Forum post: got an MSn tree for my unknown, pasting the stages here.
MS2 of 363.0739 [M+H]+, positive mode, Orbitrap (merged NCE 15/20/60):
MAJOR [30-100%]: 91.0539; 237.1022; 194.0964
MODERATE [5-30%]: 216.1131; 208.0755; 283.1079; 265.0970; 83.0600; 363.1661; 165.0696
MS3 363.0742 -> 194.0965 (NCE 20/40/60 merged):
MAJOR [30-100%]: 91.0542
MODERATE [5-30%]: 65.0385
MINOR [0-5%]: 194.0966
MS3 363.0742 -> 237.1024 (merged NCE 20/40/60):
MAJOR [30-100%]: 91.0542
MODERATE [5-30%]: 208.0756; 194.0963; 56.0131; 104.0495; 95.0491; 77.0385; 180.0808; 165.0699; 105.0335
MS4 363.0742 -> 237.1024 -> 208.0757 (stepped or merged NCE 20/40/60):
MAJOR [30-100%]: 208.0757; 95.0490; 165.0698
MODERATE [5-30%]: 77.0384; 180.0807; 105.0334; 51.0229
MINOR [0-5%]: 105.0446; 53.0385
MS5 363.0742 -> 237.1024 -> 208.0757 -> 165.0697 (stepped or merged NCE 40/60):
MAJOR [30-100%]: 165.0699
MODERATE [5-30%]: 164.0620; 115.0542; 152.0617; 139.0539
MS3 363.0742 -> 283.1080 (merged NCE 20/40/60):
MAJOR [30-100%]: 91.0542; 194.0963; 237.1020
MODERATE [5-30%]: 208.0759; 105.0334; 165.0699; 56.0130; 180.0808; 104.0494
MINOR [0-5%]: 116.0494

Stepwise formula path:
C16H16N2O6P+ -(C2H4NO6P)-> C14H12N+
C16H16N2O6P+ -(CH3O5P)-> C15H13N2O+ -(CH3N)-> C14H10NO+ -(CHNO)-> C13H9+
C16H16N2O6P+ -(HO3P)-> C16H15N2O3+
Question: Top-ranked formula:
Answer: C16H15N2O6P
Question: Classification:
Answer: Benzenoids > Benzene and substituted derivatives > Diphenylmethanes
Question: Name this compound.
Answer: Fosphenytoin
Question: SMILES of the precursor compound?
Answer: O=C1NC(c2ccccc2)(c2ccccc2)C(=O)N1COP(=O)(O)O
